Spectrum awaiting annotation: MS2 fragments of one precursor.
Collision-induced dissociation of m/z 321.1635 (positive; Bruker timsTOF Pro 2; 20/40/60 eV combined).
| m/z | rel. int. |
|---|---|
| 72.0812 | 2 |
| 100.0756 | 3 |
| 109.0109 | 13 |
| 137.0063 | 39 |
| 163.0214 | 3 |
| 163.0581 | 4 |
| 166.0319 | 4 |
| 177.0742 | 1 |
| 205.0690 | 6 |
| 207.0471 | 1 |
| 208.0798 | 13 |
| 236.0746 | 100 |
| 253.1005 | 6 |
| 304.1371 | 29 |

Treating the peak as [M+H]+ leaves a neutral of 321.1635 - 1.0073 = 320.1562 Da.
34 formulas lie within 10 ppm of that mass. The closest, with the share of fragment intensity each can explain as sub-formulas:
C15H18F2N6 +0.4 ppm, 61%
C10H24N8S2 -1.0 ppm, 64%
C11H23F3N2O5 +1.0 ppm, 63%
C17H24N2O2S +1.2 ppm, 100%
C12H25ClN6S +3.8 ppm, 95%
Chosen: C17H24N2O2S. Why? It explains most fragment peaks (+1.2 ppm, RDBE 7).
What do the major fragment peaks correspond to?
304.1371 C17H22NO2S+, loss of ammonia (H3N)
253.1005 C12H17N2O2S+, loss of isoprene (C5H8)
236.0746 C12H14NO2S+, loss of C5H11N
208.0798 C11H14NOS+, loss of C6H11NO
205.0690 C12H13OS+, loss of C5H12N2O
137.0063 C7H5OS+, loss of C10H20N2O
109.0109 C6H5S+, loss of C11H20N2O2
In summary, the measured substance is CC(C)=CCSc1ccccc1C(=O)NCC(C)(C)C(N)=O, of composition C17H24N2O2S.
